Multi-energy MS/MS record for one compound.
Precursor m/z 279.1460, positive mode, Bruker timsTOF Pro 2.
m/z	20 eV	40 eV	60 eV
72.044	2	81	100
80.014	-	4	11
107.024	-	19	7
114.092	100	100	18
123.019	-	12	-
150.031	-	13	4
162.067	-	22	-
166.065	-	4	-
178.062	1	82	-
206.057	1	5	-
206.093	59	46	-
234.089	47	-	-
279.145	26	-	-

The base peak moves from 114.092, C6H12NO+, at the lowest energy to 72.044, C3H6NO+, at the highest.
ADDUCT: [M+H]+
FRAGMENTS: 234.089 C11H12N3O3+; 206.093 C10H12N3O2+; 178.062 C8H8N3O2+; 162.067 C8H8N3O+; 150.031 C6H4N3O2+; 114.092 C6H12NO+; 107.024 C5H3N2O+; 72.044 C3H6NO+
FORMULA: C13H18N4O3
SMILES: CCn1cc(C#N)c(=O)n(CCCC(=O)N(C)C)c1=O
